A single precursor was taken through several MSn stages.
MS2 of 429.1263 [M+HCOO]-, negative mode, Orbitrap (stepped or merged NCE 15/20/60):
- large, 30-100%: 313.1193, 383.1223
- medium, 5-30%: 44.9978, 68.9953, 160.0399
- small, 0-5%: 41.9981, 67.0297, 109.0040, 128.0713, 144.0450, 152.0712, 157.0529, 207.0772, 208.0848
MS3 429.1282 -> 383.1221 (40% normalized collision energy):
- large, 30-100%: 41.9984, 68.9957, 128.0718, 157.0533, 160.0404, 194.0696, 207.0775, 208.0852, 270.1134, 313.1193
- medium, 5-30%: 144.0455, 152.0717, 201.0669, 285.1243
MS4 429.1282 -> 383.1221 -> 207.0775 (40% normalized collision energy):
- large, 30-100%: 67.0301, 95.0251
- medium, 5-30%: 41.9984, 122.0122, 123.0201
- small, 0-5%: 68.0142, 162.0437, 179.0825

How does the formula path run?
C19H20F3N2O6- -(CH2O2)-> C18H18F3N2O4- -(C8H7F3O)-> C10H11N2O3-
formula: C18H19F3N2O4
smiles: O=C(NCC(O)(c1ccccc1)C(F)(F)F)c1coc(C2CCOCC2)n1
